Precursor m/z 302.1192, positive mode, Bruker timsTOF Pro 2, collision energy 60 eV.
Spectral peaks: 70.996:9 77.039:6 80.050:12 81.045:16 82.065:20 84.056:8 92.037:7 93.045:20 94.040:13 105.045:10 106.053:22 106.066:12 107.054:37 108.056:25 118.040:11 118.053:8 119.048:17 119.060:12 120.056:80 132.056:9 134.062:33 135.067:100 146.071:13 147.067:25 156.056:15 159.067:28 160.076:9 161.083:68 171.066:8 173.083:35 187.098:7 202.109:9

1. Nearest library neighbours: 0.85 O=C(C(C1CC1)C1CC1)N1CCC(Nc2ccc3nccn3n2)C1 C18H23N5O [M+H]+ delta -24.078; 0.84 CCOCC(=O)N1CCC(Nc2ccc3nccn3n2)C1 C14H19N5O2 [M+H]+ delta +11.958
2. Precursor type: [M+H]+
3. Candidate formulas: C13H15N7S (+3.2 ppm), C7H17F2N7O2S (-4.4 ppm), C17H19NO2S (-5.7 ppm), C14H20FNO3S (-9.5 ppm); 40 CHNOPSFCl formulas within 10 ppm
4. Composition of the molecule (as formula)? C13H15N7S
5. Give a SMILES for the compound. c1cn2nc(NC3CCN(Cc4csnn4)C3)ccc2n1
